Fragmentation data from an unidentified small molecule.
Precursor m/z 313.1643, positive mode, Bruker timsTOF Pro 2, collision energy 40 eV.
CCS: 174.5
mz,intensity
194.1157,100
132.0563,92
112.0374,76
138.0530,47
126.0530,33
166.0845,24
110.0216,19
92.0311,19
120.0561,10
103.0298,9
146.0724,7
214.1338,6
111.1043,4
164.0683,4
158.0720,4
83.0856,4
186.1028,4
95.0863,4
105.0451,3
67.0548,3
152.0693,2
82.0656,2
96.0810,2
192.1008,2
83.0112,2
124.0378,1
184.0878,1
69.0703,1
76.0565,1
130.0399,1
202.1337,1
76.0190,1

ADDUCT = [M+H]+
FORMULA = C15H19F3N4
SMILES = N#Cc1ccc(NCCC2CCN(CC(F)(F)F)CC2)nc1
